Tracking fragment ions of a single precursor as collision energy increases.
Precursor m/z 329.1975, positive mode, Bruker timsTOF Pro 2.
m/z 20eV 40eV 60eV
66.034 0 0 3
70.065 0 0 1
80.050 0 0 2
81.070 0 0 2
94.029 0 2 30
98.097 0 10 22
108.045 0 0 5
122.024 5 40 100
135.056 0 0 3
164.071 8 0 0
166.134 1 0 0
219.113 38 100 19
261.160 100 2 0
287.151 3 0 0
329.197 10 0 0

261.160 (C15H21N2O2+) rules the low-energy spectrum, and 122.024 (C6H4NO2+) rules the high-energy one.
Question: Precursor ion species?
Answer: [M+H]+
Question: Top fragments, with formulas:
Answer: 261.160 C15H21N2O2+, 219.113 C12H15N2O2+, 122.024 C6H4NO2+, 98.097 C6H12N+, 94.029 C5H4NO+
Question: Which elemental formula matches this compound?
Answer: C18H24N4O2
Question: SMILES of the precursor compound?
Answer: CC(C)Oc1ccc(C(=O)N2CCCCC2Cn2cccn2)cn1
